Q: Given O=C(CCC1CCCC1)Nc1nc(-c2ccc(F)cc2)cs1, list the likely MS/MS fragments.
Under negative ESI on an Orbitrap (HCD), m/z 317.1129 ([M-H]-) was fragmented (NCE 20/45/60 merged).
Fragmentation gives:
| m/z | rel. int. | ion |
|---|---|---|
| 71.991 | 98 |  |
| 160.037 | 30 |  |
| 165.102 | 316 |  |
| 192.015 | 93 | C9H5FN2S- |
| 193.023 | 354 | C9H6FN2S- |
| 317.113 | 999 | C17H18FN2OS- |
